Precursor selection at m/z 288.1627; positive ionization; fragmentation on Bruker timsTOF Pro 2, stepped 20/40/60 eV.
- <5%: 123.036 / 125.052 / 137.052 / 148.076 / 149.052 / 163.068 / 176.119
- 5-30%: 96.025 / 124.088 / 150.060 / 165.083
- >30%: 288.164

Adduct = [M+H]+
Formula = C15H18FN5
Smiles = Cc1cc(NC2CCN(c3ncccc3F)C2)nc(C)n1
